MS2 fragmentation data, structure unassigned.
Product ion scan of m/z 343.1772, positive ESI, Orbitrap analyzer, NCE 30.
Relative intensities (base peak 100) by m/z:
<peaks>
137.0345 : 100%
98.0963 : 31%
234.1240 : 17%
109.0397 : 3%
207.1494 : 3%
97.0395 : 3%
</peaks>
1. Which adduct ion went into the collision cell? [M+H]+
2. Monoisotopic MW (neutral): 342.1692
3. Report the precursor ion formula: C18H23N4O3+
4. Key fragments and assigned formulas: 234.1240 C12H16N3O2+, 137.0345 C6H5N2O2+, 98.0963 C6H12N+
5. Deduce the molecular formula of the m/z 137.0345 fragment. C6H5N2O2+
6. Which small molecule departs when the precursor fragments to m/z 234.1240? C6H7NO
7. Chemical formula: C18H22N4O3
8. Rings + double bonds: 10
9. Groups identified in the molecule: amide; pyridine; piperidine
10. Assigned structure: Cc1cccc(OCC2CCCN(C(=O)Cn3ncccc3=O)C2)n1
